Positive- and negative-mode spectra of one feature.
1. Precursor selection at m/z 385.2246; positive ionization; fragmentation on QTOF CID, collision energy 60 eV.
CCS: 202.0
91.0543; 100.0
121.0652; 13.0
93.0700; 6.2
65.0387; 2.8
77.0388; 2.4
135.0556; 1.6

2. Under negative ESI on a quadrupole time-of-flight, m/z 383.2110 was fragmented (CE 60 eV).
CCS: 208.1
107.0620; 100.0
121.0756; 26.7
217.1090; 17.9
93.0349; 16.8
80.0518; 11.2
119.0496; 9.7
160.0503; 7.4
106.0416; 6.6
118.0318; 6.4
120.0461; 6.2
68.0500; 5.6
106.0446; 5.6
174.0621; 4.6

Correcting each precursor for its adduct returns 384.2173 from 385.2246 as [M+H]+; 384.2183 from 383.2110 as [M-H]-.
- Molecular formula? C21H28N4O3
- What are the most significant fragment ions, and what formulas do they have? from the [M-H]- precursor, 118.0318 C7H4NO-; 107.0620 C6H7N2-; 106.0416 C5H4N3-; 93.0349 C6H5O-; 80.0518 C5H6N-
- Tentative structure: COc1ccccc1CN1CCN(C(=O)c2n[nH]c3c2CC(C)OC3C)CC1
